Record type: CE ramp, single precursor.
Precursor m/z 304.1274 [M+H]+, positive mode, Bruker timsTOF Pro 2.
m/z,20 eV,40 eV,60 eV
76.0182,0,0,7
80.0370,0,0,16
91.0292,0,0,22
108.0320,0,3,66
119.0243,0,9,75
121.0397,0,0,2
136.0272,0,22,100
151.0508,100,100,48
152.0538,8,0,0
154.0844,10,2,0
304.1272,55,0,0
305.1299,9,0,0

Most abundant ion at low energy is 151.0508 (C7H7N2O2+); at high energy it is 136.0272 (C6H4N2O2+).
Which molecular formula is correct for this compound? C13H16F3N3O2. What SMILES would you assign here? COc1ccc(NC(=O)N2CCCC(C(F)(F)F)C2)cn1.
